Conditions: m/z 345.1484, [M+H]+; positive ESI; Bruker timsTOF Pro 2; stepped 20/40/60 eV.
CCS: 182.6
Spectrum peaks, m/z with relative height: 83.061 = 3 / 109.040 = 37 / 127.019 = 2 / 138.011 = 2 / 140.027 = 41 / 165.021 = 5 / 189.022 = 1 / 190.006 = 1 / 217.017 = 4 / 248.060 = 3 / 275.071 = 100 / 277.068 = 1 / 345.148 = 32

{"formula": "C18H21ClN4O", "rdbe": "10", "smiles": "CCC(CC)n1ncc(C(=O)Nc2ccc(CC#N)cc2Cl)c1C", "name": "N-[2-chloro-4-(cyanomethyl)phenyl]-5-methyl-1-(pentan-3-yl)-1H-pyrazole-4-carboxamide"}
